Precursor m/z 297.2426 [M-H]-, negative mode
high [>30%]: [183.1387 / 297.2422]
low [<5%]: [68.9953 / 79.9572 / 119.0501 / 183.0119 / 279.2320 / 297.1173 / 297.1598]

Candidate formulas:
C18H34O3 (-3.1 ppm)
Elemental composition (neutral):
C18H34O3
Fragment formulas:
183.1387 C11H19O2-
RDBE:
2
Give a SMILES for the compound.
C(C)CCCCC(O)CC=CCCCCCCCC(=O)O
Can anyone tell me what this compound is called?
Ricinoleic acid
Has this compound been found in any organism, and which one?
Salvia rosmarinus, Ricinus communis, Salvia officinalis
Instrument:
Orbitrap ID-X, MSn scans merged into one pseudo-MS2
CE:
NCE 20/40/45/60 merged
